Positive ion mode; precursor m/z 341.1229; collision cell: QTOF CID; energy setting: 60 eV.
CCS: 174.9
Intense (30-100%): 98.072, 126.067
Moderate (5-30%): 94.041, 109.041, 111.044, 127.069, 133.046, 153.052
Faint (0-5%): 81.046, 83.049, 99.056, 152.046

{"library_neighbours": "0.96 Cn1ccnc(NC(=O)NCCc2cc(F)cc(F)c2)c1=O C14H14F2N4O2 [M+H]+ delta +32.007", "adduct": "[M+H]+", "formula": "C15H15F3N4O2", "fragments": "152.046 C6H6N3O2+; 98.072 C4H8N3+", "groups": "urea; benzene ring; trifluoromethyl", "smiles": "Cn1ccnc(NC(=O)NCc2ccccc2CC(F)(F)F)c1=O"}
